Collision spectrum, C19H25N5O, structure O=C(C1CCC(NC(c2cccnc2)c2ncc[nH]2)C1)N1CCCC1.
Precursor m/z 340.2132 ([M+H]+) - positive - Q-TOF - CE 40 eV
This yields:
m/z (Th)   Intensity  Ion
================================
183.149    1.00       C10H19N2O+
201.103    0.79       C12H13N2O+
72.081     0.69       C4H10N+
158.072    0.68       C9H8N3+
112.076    0.54       C6H10NO+
166.123    0.43       C10H16NO+
98.061     0.21       C5H8NO+
173.108    0.19       C11H13N2+
107.061    0.19       C6H7N2+
272.176    0.17       C16H22N3O+
131.061    0.04       C8H7N2+
133.040    0.04
84.082     0.03       C5H10N+
69.071     0.03       C5H9+
117.046    0.03       C7H5N2+
67.055     0.02       C5H7+
